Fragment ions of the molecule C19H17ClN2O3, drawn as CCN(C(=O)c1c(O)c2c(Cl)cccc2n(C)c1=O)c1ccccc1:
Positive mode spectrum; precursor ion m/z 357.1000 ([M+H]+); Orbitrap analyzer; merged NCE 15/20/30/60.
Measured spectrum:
[
93.057 (152)
94.065 (202)
116.049 (72)
122.096 (1000)
132.044 (31)
140.026 (74)
144.044 (152)
163.990 (38)
164.026 (21)
166.005 (34)
168.021 (58)
180.021 (29)
200.034 (133)
206.000 (46)
218.045 (46)
224.011 (28)
236.011 (527)
254.021 (681)
]
